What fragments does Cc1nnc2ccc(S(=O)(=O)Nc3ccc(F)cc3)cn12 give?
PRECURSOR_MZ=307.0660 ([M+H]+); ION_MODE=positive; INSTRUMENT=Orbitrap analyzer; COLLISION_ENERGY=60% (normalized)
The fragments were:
add_peak(133.063, 100); add_peak(165.053, 25); add_peak(111.048, 23); add_peak(55.041, 18); add_peak(54.034, 8);
add_peak(106.052, 6); add_peak(109.063, 5); add_peak(132.055, 3)
